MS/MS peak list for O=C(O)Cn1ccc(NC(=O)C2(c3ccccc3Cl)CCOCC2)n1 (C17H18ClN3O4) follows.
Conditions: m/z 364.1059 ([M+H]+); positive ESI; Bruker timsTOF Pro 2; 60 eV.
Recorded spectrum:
- MID-SIZE PEAKS, 5-30%: 96.0558 / 103.0547 / 115.0547 / 116.0622 / 128.0623 / 129.0701 / 139.0317 / 141.0703 / 142.0782 / 151.0314
- BIG PEAKS, 30-100%: 125.0157 / 130.0782
